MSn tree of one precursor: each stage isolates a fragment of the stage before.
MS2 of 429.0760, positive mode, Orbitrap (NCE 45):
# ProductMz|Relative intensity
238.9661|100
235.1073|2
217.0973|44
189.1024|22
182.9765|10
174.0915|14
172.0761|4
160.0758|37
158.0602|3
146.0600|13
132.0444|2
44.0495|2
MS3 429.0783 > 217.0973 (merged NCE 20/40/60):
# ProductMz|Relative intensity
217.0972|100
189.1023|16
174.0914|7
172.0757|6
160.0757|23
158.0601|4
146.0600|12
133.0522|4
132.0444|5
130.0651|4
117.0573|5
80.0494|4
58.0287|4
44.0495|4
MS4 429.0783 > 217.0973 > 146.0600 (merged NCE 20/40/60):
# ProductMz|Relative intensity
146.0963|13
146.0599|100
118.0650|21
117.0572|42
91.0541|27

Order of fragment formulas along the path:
C22H19Cl2N2O3+ -(C10H6Cl2O)-> C12H13N2O2+ -(C3H5NO)-> C9H8NO+
Adduct: [M+H]+
Formula: C22H18Cl2N2O3
Smiles: c1cc(-c2c(Cl)cccc2Cl)oc1C(=O)N1CC2CC(C1)c1cccc(=O)n1C2
